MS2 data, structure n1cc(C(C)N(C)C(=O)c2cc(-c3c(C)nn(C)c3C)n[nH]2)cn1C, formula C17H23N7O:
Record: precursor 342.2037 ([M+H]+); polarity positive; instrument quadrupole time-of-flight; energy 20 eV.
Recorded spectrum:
dominant at m/z 203.093 [C10H11N4O+], 234.135 [C11H16N5O+], 342.204 [C17H24N7O+].
intermediate at m/z 109.077 [C6H9N2+].
